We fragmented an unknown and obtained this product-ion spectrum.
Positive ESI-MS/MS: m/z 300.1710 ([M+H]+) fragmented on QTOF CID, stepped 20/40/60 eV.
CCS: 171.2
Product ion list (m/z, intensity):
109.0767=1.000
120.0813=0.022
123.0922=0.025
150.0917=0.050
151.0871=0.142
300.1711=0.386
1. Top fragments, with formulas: 151.0871 C8H11N2O+, 150.0917 C9H12NO+, 109.0767 C6H9N2+
2. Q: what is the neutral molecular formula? C17H21N3O2
3. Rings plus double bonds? 9
4. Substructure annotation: amide; benzene ring; pyrazole
5. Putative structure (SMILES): Cc1c(CCC(=O)N2c3ccccc3OCC2C)cnn1C
